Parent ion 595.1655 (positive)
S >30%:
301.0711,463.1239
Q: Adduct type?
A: [M+H]+
Q: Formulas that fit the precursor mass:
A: C25H32F2O12S (-0.1 ppm), C27H30O15 (-0.4 ppm), C32H32ClFN2O2S2 (+0.8 ppm), C26H26ClF3N6O5 (-3.9 ppm); 452 CHNOPSFCl formulas within 5 ppm
Q: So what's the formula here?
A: C27H30O15
Q: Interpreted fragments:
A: 463.1239 C22H23O11+; 301.0711 C16H13O6+
Q: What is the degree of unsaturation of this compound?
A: 13
Q: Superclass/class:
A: Coumarin glycosides
Q: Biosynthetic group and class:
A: Shikimates and Phenylpropanoids > Coumarins
Q: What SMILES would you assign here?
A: COc1cc(OC2OC(COC3OCC(O)(CO)C3O)C(O)C(O)C2O)c2c(-c3ccc(O)c(O)c3)cc(=O)oc2c1
Q: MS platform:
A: Orbitrap ID-X
Q: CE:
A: 15% (normalized)
